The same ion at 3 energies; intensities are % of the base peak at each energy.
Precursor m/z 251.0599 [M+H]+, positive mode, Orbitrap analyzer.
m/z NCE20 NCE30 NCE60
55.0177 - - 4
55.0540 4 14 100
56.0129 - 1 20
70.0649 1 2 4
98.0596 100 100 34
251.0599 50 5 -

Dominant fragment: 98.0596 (C5H8NO+) at low energy, 55.0540 (C4H7+) at high energy.
FRAGMENTS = 98.0596 C5H8NO+; 56.0129 C2H2NO+; 55.0540 C4H7+
FORMULA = C10H10N4O2S
SMILES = O=C(c1nnc(-c2cscn2)o1)N1CCCC1
